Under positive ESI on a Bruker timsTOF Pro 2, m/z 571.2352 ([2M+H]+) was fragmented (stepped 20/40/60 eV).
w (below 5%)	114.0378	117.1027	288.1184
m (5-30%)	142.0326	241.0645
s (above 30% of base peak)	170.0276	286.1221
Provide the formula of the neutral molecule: C12H19N3O3S
Identify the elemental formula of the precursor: C24H39N6O6S2+
Equivalents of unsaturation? 5
Canonical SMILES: Cc1sc(=O)n(CC(=O)NCCC(=O)N(C)C)c1C
Compound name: 3-[2-(4,5-dimethyl-2-oxo-2,3-dihydro-1,3-thiazol-3-yl)acetamido]-N,N-dimethylpropanamide
